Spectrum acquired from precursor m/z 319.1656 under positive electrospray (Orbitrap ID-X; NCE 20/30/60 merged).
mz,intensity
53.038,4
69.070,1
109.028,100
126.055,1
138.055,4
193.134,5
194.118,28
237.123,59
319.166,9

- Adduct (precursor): [M+H]+
- Proposed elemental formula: C17H22N2O4
- What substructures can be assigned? amide, furan
- Molecular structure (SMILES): Cc1ccc(C(=O)NCC(C)(C)CNC(=O)c2ccc(C)o2)o1
